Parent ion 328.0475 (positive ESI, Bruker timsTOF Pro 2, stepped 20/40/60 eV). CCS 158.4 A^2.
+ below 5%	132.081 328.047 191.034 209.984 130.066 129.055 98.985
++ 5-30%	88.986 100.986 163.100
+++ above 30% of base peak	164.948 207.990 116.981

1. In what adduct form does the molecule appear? [M+H]+
2. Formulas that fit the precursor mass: C10H11ClN7O2P (+0.6 ppm), C14H14FNO3S2 (+0.9 ppm), C16H13Cl2F2N (+2.8 ppm), C12H11FN3O5P (-5.5 ppm), C17H8ClF2N3 (+8.4 ppm); 80 CHNOPSFCl formulas within 10 ppm
3. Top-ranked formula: C14H14FNO3S2
4. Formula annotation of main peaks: 207.990 C6H7FNO2S2+, 164.948 C4H2FO2S2+, 132.081 C9H10N+, 100.986 C4H2FS+
5. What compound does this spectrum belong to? 4-[(3-fluorothiophen-2-yl)sulfonyl]-3-phenylmorpholine
6. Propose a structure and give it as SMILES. c1(C2COCCN2S(=O)(=O)c2sccc2F)ccccc1
